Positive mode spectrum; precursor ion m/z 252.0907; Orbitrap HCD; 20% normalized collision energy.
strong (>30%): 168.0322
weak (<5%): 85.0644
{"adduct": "[M+H]+", "formula": "C12H14ClN3O", "smiles": "ClCc1nn(C2CCOCC2)c2ncccc12"}
